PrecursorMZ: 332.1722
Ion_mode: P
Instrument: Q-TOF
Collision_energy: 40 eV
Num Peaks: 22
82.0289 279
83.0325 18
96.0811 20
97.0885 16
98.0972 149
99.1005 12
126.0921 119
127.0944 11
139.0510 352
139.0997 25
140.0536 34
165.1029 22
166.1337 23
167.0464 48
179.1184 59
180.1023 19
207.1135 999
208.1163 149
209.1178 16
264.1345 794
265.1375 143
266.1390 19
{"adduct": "[M+H]+", "candidate_formulas": "C15H29Cl2F2N (+1.2 ppm), C16H21N5O3 (+1.5 ppm), C13H22FN5O4 (-2.0 ppm), C8H26ClN9OS (-6.1 ppm); 35 CHNOPSFCl formulas within 10 ppm", "formula": "C16H21N5O3", "precursor_ion": "C16H22N5O3+", "smiles": "Cn1c(=O)ccn(CC(=O)N2CCCCC2Cn2cccn2)c1=O", "name": "3-methyl-1-(2-oxo-2-{2-[(1H-pyrazol-1-yl)methyl]piperidin-1-yl}ethyl)-1,2,3,4-tetrahydropyrimidine-2,4-dione"}
